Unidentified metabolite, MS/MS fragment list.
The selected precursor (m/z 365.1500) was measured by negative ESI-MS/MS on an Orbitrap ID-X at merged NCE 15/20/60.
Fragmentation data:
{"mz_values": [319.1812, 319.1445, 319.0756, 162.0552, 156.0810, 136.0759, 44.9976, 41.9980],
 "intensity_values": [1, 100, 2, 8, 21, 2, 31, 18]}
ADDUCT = [M+HCOO]-
PRECURSOR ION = C21H21N2O4-
FORMULA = C20H20N2O2
GROUPS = amide, phenol, benzene ring
SMILES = O=C(NCCc1ccc(O)cc1)C(c1ccccc1)n1cccc1
